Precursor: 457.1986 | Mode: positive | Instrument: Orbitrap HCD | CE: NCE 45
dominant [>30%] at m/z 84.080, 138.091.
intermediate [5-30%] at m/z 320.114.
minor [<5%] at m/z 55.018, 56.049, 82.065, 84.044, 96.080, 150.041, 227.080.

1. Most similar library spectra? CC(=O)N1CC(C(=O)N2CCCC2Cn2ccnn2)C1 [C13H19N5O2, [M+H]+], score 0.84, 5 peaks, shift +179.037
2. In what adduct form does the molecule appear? [M+H]+
3. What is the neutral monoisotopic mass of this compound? 456.1910
4. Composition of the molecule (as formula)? C25H24N6O3
5. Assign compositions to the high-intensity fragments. 320.114 C17H14N5O2+, 138.091 C8H12NO+, 84.080 C5H10N+, 55.018 C3H3O+
6. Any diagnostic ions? 84.080 = tetrahydropyridinium (piperidine type)
7. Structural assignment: C=CC(=O)N1CCCC(n2c(=O)n(-c3ccc(Oc4ccccc4)cc3)c3c(N)ncnc32)C1
